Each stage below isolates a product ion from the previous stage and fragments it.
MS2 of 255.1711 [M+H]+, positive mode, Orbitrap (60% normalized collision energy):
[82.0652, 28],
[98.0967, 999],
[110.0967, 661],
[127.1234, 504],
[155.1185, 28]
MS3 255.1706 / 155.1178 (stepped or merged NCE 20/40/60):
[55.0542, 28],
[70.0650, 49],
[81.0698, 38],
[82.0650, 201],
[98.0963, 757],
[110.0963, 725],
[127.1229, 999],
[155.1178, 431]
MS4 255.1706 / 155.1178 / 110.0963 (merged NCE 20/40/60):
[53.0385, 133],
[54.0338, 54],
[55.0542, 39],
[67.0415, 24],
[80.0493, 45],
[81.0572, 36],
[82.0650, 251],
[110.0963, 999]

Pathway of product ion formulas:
C13H23N2O3+, minus C5H8O2 gives C8H15N2O+, minus CH3NO gives C7H12N+
FORMULA	C13H22N2O3
SMILES	CC(C)(C)OC(=O)N1CCCCC12CCNC2=O
